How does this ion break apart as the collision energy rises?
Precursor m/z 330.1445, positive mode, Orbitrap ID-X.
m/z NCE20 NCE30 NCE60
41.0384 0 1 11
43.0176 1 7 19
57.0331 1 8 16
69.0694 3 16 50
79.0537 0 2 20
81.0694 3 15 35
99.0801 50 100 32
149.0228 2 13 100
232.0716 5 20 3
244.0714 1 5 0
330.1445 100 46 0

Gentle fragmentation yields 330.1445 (C17H20N3O4+) as the main ion, while stronger fragmentation makes 149.0228 (C8H5O3+) the main ion.
Q: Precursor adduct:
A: [M+H]+
Q: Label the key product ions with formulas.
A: 232.0716 C11H10N3O3+; 149.0228 C8H5O3+; 99.0801 C6H11O+; 81.0694 C6H9+; 79.0537 C6H7+; 69.0694 C5H9+; 57.0331 C3H5O+; 43.0176 C2H3O+
Q: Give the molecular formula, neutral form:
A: C17H19N3O4
Q: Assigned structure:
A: O=C(Nc1cnn(CC2CCOCC2)c1)c1ccc2c(c1)OCO2
